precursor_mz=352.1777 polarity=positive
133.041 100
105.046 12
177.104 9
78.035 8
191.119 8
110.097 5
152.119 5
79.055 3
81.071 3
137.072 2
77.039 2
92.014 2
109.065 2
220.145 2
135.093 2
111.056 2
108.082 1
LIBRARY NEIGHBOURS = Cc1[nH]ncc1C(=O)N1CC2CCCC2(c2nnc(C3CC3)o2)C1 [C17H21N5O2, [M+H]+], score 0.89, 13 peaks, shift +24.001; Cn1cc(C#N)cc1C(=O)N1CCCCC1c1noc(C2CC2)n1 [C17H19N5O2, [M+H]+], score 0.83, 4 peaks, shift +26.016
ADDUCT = [M+H]+
FORMULA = C19H21N5O2
SMILES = C1CCC2CN(C(=O)c3cc(C#N)[nH]c3C)CC12c1nnc(C2CC2)o1
INSTRUMENT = Bruker timsTOF Pro 2
COLLISION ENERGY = 60 eV
CCS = 189.4
